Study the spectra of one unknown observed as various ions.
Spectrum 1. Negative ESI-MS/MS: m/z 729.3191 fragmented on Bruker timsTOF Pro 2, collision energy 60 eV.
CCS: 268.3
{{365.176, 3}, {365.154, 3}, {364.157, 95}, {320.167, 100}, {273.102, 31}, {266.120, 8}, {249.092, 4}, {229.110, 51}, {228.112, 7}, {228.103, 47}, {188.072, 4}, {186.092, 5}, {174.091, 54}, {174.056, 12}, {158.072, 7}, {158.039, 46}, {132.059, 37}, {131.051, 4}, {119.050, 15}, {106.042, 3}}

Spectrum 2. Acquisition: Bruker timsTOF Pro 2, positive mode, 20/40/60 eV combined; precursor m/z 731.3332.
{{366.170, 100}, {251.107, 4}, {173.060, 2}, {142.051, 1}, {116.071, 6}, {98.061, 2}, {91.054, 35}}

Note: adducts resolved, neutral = 365.1632 from 729.3191 as [2M-H]-; 365.1630 from 731.3332 as [2M+H]+.
Suggest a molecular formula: C22H23NO4
Annotate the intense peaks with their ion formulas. from the [2M-H]- precursor, 364.157 C22H22NO4-, 320.167 C21H22NO2-, 228.103 C14H14NO2-, 174.091 C11H12NO-, 158.039 C10H6O2-
Structure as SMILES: c1ccccc1COc1ccc(C2CC2C(=O)N2CCC(C(=O)O)C2)cc1
Exam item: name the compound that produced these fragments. 1-{2-[4-(benzyloxy)phenyl]cyclopropanecarbonyl}pyrrolidine-3-carboxylic acid
